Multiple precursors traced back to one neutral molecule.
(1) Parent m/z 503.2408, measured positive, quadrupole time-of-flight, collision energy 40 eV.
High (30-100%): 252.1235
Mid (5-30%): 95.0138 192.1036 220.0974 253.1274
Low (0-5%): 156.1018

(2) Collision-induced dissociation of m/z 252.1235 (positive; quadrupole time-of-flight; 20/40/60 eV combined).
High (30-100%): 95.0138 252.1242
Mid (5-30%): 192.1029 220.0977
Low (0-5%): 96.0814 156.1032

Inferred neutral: 251.1168 from 503.2408 as [2M+H]+; 251.1162 from 252.1235 as [M+H]+
Question: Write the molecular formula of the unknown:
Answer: C13H17NO4
Question: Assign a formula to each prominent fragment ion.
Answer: from the [M+H]+ precursor, 220.0977 C12H14NO3+; 192.1029 C11H14NO2+; 95.0138 C5H3O2+
Question: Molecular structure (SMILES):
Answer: COC(=O)C1CCN(C(=O)c2ccoc2)CC1C
